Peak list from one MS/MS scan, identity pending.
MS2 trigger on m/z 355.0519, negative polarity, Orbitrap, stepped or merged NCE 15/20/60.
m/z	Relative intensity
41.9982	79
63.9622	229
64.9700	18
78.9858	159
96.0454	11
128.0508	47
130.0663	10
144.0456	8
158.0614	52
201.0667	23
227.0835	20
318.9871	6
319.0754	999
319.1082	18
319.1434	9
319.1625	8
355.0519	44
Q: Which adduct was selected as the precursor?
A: [M+Cl]-
Q: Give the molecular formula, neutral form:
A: C15H16N2O4S
Q: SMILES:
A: COc1ccc2nccc(C(=O)NC3CCS(=O)(=O)C3)c2c1
